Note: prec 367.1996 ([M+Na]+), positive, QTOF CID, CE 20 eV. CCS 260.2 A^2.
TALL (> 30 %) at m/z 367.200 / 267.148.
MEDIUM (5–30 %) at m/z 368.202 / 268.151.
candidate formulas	C20H28N2O3 (+1.1 ppm), C17H32ClF3O (+2.9 ppm), C16H32F3O2P (+3.4 ppm), C20H31ClF2 (+6.2 ppm), C16H24N8O (+8.9 ppm); 26 CHNOPSFCl formulas within 10 ppm
formula	C20H28N2O3
precursor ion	C20H28N2NaO3+
fragments	267.148 C15H20N2NaO+
neutral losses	C5H8O2 (a Boc group, as isobutene + CO2) to 267.148
smiles	CC(C)(C)OC(=O)NC1(CC(=O)NC2CCc3ccccc32)CCC1
